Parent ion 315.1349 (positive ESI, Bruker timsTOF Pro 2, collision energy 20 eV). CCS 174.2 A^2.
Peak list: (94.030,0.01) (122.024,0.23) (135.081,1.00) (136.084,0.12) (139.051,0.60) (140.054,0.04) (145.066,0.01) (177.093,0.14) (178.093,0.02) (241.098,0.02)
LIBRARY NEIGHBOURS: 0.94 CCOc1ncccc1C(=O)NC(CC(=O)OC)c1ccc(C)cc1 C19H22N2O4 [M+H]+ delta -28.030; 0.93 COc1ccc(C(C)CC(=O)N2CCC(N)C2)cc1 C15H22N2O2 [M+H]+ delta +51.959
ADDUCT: [M+H]+
FORMULA: C17H18N2O4
NAME: methyl 3-[(2-hydroxypyridin-3-yl)formamido]-3-(4-methylphenyl)propanoate
SMILES: O=C(CC(NC(=O)c1cccnc1O)c1ccc(C)cc1)OC
